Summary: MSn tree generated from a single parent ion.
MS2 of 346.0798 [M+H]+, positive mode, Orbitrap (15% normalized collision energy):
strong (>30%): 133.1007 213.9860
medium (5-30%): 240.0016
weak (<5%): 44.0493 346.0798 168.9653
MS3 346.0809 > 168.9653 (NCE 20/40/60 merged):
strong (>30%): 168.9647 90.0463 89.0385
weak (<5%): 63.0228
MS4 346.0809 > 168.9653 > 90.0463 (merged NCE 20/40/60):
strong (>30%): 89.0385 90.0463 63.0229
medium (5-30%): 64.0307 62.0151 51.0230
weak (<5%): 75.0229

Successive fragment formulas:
C18H21BrNO+ -(C11H15NO)-> C7H6Br+ -(Br)-> C7H6+
From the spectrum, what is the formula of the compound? C18H20BrNO
Suggested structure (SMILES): Cc1ccc(C)c(C(C)NC(=O)Cc2ccc(Br)cc2)c1
